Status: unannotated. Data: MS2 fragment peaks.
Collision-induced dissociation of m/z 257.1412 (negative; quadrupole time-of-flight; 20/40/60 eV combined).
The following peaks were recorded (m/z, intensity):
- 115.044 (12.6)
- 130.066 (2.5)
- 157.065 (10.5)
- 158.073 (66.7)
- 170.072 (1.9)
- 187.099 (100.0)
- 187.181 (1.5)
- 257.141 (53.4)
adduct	[M-H]-
formula	C14H18N4O
smiles	CCCC(=O)NCCc1nc(-c2ccccc2)n[nH]1
